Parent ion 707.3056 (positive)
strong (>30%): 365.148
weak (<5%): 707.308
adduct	[2M+Na]+
formula	C19H22N2O4
instrument	Bruker timsTOF Pro 2
collision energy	20 eV
ccs	244.3
